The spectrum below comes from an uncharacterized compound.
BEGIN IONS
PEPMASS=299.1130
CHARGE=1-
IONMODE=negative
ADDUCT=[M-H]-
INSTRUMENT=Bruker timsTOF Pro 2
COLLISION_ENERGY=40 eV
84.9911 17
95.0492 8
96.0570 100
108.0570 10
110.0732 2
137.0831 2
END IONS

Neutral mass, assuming [M-H]-: 299.1130 + 1.0073 = 300.1203 Da.
Of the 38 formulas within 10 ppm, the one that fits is C13H15F3N4O (+1.6 ppm, RDBE 7).
Sub-formulas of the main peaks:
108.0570 C5H6N3-, loss of C8H8F3NO
96.0570 C4H6N3-, loss of C9H8F3NO
95.0492 C6H7O-, loss of C7H7F3N4
84.9911 CF3O-, loss of C12H14N4
The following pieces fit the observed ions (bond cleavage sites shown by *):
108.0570 *CCc1n[nH]c(C)n1
96.0570 *Cc1n[nH]c(C)n1
95.0492 *Oc1cccc(*)c1
84.9911 *OC(F)(F)F
In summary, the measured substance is Cc1nc(CCNCc2cccc(OC(F)(F)F)c2)n[nH]1, of composition C13H15F3N4O.
